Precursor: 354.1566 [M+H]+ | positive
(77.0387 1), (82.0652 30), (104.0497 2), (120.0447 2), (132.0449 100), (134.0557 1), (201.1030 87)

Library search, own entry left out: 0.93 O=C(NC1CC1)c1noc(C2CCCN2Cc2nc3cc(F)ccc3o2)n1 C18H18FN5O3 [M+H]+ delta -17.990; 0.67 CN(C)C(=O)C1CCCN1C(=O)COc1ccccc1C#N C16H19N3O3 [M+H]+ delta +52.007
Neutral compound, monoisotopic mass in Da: 353.1488
Top-ranked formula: C18H19N5O3
What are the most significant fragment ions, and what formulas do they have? 201.1030 C12H13N2O+, 132.0449 C8H6NO+, 82.0652 C5H8N+
Top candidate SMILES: O=C(NC1CC1)c1noc(C2CCCN2Cc2nc3ccccc3o2)n1
Instrument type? Bruker timsTOF Pro 2
CE: 40 eV
Collision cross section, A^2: 182.6
